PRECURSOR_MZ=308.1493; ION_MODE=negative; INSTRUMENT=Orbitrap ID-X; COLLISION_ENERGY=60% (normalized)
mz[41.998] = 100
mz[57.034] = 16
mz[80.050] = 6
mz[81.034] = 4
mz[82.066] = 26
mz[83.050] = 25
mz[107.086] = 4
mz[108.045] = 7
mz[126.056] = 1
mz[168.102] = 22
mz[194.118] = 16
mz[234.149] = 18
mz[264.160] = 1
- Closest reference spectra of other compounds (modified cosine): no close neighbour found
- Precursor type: [M-H]-
- Candidate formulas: C10H24N5O4P (0.0 ppm), C16H23NO5 (-3.4 ppm), C12H19F4N5 (-3.5 ppm), C14H22F3NO3 (+4.5 ppm), C20H23NS (+4.7 ppm); 9 CHNOPSFCl formulas within 5 ppm
- Predicted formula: C16H23NO5
- Ion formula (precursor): C16H22NO5-
- Any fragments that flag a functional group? 41.998 = cyanate
- Annotation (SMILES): O=C(O)C12COCC1CN(C(=O)C1(C3CC3)CCOCC1)C2
